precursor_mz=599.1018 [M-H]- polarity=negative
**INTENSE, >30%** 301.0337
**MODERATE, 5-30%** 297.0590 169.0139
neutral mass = 600.1115
formula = C28H24O15
class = Phenylpropanoids and polyketides > Flavonoids > Flavonoid glycosides
smiles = CC1OC(Oc2c(-c3ccc(O)c(O)c3)oc3cc(O)cc(O)c3c2=O)C(O)C(OC(=O)c2cc(O)c(O)c(O)c2)C1O
name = 3''-Galloylquercitrin
instrument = Orbitrap ID-X
collision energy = NCE 30
